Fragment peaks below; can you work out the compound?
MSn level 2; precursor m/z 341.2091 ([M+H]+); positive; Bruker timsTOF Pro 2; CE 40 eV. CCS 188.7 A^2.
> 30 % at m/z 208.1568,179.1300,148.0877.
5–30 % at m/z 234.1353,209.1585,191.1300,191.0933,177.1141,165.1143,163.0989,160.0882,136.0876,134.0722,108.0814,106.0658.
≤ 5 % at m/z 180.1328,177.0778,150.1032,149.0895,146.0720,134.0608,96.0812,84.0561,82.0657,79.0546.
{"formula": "C18H24N6O", "smiles": "Cc1nnc(C2CN(C)CC23CN(C(=O)c2[nH]ccc2C2CC2)C3)[nH]1", "name": "2-(3-cyclopropyl-1H-pyrrole-2-carbonyl)-6-methyl-8-(5-methyl-4H-1,2,4-triazol-3-yl)-2,6-diazaspiro[3.4]octane"}
